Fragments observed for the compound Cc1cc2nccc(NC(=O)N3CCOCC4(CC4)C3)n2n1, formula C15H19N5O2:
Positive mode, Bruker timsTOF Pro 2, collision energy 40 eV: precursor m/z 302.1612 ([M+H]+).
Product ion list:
175.062 = 1000, 128.108 = 117, 148.051 = 110, 160.039 = 110, 134.035 = 51, 105.046 = 44, 100.076 = 35, 132.056 = 34, 85.066 = 30
Collision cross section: 172.6
